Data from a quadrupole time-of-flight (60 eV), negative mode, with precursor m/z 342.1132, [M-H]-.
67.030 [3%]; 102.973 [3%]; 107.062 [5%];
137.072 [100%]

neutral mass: 343.1202
formula: C14H21N3O5S
smiles: CC1(C)CCN(S(=O)(=O)c2cnn(C3CCOC3)c2)C1C(=O)O
